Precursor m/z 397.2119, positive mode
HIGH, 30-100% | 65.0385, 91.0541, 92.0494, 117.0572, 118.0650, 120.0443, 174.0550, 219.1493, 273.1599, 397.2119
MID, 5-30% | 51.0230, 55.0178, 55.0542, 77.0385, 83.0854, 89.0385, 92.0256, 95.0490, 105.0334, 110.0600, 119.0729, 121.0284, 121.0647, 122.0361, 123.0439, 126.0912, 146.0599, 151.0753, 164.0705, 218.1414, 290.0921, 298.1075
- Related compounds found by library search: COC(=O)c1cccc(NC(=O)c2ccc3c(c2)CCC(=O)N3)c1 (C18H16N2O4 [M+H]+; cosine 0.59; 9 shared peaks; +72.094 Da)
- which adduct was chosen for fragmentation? [M+H]+
- Identify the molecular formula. C23H28N2O4
- Fragment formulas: 273.1599 C16H21N2O2+; 219.1493 C13H19N2O+; 174.0550 C10H8NO2+; 120.0443 C7H6NO+; 118.0650 C8H8N+; 92.0494 C6H6N+; 91.0541 C7H7+; 65.0385 C5H5+
- From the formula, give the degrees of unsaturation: 11
- Structural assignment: COc1ccccc1OC(C)C(=O)Nc1cccc(C(=O)N2CCC(C)CC2)c1
- MS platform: Orbitrap ID-X, MSn scans merged into one pseudo-MS2
- Which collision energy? NCE 20/30/40/45/60 merged
